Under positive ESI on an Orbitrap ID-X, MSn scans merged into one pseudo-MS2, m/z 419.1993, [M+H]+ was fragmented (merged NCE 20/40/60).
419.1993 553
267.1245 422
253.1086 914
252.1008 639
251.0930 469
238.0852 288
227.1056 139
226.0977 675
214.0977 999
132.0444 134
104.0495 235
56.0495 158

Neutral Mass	418.1917
Formula	C23H23FN6O
Fragments	251.0930 C14H11N4O+; 226.0977 C13H12N3O+; 104.0495 C7H6N+
Smiles	COc1nc(-c2cc(C)c(NC(C)c3ccc(F)cc3)nn2)ccc1-n1cnc(C)c1
